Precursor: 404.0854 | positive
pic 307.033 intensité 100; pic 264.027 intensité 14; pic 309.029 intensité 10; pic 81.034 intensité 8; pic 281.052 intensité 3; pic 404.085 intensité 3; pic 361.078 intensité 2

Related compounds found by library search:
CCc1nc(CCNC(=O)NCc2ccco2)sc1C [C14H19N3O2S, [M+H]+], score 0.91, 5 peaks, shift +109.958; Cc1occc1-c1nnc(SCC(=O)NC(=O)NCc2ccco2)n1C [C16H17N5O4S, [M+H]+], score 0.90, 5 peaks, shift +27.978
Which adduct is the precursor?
[M+H]+
Formulas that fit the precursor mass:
C17H17N5O3S2 (+2.1 ppm), C20H13F4N3S (+3.7 ppm), C13H17ClF3N3O6 (+5.8 ppm), C15H18ClF4NO5 (-7.0 ppm); 201 CHNOPSFCl formulas within 10 ppm
Predicted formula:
C17H17N5O3S2
Q: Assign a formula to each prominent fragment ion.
307.033 C12H11N4O2S2+, 264.027 C11H10N3OS2+, 81.034 C5H5O+
Can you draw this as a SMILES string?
Cc1ccc(Nc2nnc(SCC(=O)NC(=O)NCc3ccco3)s2)cc1
Instrument:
Bruker timsTOF Pro 2
Which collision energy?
20 eV
CCS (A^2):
199.1
